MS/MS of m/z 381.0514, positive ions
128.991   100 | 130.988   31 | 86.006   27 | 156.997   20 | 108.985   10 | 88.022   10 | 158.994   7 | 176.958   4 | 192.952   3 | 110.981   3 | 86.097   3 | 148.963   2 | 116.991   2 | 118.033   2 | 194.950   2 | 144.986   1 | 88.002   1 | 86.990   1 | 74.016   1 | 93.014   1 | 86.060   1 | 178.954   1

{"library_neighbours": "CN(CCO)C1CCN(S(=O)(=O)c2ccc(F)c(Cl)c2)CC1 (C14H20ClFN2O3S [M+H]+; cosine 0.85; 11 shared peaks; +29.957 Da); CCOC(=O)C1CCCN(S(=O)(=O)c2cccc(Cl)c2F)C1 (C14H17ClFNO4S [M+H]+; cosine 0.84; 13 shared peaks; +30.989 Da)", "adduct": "[M+H]+", "formula": "C14H18ClFN2O3S2", "precursor_ion": "C14H19ClFN2O3S2+", "fragments": "192.952 C6H3ClFO2S+; 88.022 C3H6NS+; 86.006 C3H4NS+", "groups": "amide, sulfonamide, thioether, benzene ring, aryl fluoride, aryl chloride", "smiles": "CC(C)N(C)C(=O)C1CSCN1S(=O)(=O)c1cc(F)ccc1Cl", "name": "3-(2-chloro-5-fluorobenzenesulfonyl)-N-methyl-N-(propan-2-yl)-1,3-thiazolidine-4-carboxamide", "instrument": "Bruker timsTOF Pro 2", "collision_energy": "60 eV", "ccs": "174.9"}
